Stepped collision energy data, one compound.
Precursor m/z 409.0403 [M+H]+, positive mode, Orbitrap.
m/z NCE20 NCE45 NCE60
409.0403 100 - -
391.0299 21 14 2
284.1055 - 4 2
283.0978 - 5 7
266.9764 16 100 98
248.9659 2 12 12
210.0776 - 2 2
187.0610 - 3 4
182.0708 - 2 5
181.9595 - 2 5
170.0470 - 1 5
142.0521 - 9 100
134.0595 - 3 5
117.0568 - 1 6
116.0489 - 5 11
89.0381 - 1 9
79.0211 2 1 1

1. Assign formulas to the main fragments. 248.9659 C10H6BrN2O+; 142.0521 C9H6N2+
2. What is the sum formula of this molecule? C18H13BrN6O
3. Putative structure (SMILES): O=C(Nc1cn[nH]c1-c1ccccn1)c1ccn(-c2ccc(Br)cc2)n1
